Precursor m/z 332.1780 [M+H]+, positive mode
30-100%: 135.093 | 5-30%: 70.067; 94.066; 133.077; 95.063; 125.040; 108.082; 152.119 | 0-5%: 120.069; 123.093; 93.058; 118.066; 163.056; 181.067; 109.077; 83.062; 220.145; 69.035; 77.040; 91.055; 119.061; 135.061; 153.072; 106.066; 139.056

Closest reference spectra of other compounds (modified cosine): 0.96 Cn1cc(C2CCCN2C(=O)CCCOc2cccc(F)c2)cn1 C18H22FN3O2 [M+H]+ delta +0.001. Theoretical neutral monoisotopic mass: 331.1696. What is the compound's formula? C18H22FN3O2. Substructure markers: 70.067 = pyrrolinium (proline/pyrrolidine immonium). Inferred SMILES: Cn1cc(C2CCCN2C(=O)CCCOc2ccc(F)cc2)cn1. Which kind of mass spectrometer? Bruker timsTOF Pro 2. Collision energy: 40 eV. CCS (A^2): 182.9.
